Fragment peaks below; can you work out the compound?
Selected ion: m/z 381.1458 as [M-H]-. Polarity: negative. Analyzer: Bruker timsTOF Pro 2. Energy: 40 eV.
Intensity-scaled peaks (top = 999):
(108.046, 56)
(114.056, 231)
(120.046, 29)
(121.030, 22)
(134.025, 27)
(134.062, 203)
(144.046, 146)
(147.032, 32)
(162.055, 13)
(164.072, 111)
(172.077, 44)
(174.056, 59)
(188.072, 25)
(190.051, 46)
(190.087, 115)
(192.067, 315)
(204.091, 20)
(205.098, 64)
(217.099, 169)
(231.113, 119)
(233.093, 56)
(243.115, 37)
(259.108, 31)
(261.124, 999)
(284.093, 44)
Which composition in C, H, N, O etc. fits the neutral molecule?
C21H22N2O5
Canonical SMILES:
O=C(Nc1ccc2c(c1)OCCCO2)C1CCCN1C(=O)c1ccccc1O
